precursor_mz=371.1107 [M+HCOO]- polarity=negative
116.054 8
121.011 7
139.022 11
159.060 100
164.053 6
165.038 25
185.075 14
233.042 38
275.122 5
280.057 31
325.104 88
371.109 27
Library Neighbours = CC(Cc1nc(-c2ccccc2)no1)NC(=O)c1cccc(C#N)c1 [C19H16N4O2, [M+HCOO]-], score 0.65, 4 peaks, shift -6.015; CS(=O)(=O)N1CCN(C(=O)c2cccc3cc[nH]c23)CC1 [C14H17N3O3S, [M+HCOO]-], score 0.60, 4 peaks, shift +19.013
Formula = C15H22N2O2S2
Fragments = 325.104 C15H21N2O2S2-, 233.042 C8H13N2O2S2-, 185.075 C8H13N2OS-, 165.038 C9H9OS-, 159.060 C6H11N2OS-, 139.022 C7H7OS-, 121.011 C7H5S-, 116.054 C5H10NS-
Neutral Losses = CH2O2 (formic acid from the adduct) to 325.104
Groups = urea, thioether, benzene ring
Smiles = O=C(NCCS(=O)Cc1ccccc1)NC1CCCSC1
Instrument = Bruker timsTOF Pro 2
Collision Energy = 20 eV
Ccs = 190.0
